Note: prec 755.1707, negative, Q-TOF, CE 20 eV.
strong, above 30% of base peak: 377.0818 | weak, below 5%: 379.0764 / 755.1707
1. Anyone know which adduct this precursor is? [2M-H]-
2. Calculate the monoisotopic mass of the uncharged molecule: 378.0886
3. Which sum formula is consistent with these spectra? C17H18N2O6S
